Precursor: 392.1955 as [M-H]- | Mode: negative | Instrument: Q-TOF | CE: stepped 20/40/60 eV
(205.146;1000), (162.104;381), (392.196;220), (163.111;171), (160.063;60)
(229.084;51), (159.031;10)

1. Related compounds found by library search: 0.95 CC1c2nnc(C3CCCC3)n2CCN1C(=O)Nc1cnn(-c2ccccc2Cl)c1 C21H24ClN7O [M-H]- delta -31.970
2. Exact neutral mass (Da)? 393.2026
3. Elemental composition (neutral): C19H23N9O
4. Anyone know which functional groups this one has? urea, pyrazole, pyrimidine
5. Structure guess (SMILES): CC1c2nnc(C3CCCC3)n2CCN1C(=O)Nc1cnn(-c2ncccn2)c1
